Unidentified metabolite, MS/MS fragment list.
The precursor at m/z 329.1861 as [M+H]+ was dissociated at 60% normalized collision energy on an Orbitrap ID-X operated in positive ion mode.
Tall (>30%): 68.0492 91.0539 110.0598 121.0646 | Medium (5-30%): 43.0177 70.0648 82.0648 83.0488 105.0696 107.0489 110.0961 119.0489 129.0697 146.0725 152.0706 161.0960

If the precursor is [M+H]+, then M = 329.1861 - 1.0073 = 328.1788 Da.
At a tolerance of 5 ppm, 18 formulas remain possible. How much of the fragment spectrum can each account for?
C19H24N2O3 +0.4 ppm, 100%
C12H24N8OS -1.7 ppm, 98%
C13H25N6O2P +3.5 ppm, 100%
Equal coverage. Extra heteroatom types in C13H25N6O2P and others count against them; C19H24N2O3 stands (+0.4 ppm, RDBE 9).
Proposed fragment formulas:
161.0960 C11H13O+, loss of C8H12N2O2
121.0646 C8H9O+, loss of C11H16N2O2
110.0598 C6H8NO+, loss of C13H17NO2
91.0539 C7H7+, loss of C12H18N2O3; benzyl/tropylium
68.0492 C4H6N+, loss of C15H19NO3
Which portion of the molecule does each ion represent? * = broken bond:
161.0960 *CCC(C*)c1ccc(OC)cc1
121.0646 *C(*)c1ccc(OC)cc1
110.0598 *Cc1c(C)noc1C
68.0492 *C1CCN(*)C1
These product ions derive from COc1ccc(C2CCN(C(=O)CCc3c(C)noc3C)C2)cc1, molecular formula C19H24N2O3.
